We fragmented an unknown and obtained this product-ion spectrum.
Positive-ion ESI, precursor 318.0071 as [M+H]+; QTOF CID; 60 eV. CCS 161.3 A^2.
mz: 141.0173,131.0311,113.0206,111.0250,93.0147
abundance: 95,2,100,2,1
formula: C12H9F2NO3S2
groups: amide; sulfone; benzene ring; thiophene; aryl fluoride
smiles: c1csc(NC(=O)c2ccc(F)cc2F)c1S(C)(=O)=O
